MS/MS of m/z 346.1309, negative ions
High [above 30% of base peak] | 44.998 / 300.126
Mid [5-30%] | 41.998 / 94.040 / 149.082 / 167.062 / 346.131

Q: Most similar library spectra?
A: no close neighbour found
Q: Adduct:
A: [M+HCOO]-
Q: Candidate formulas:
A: C18H15N5 (-0.2 ppm), C12H22F3NO2S (+1.2 ppm), C8H24N5O3PS (-3.5 ppm), C15H16FN5O (-4.0 ppm), C15H21F2NOS (+5.0 ppm); 17 CHNOPSFCl formulas within 5 ppm
Q: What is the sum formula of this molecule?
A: C15H16FN5O
Q: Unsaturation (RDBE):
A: 10
Q: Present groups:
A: urea; benzene ring; aryl fluoride
Q: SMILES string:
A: O=C(NCc1ccc(F)cc1)NC1CN(c2cnccn2)C1
Q: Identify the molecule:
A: 1-[(4-fluorophenyl)methyl]-3-[1-(pyrazin-2-yl)azetidin-3-yl]urea
Q: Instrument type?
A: Orbitrap ID-X
Q: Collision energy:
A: merged NCE 15/20/60
